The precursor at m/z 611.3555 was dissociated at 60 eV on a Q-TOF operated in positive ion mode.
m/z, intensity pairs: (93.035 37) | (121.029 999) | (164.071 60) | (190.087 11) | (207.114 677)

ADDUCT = [2M+H]+
FORMULA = C16H23N3O3
SMILES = CCC(C)NC(=O)N1CCN(C(=O)c2cccc(O)c2)CC1
NAME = N-(butan-2-yl)-4-(3-hydroxybenzoyl)piperazine-1-carboxamide
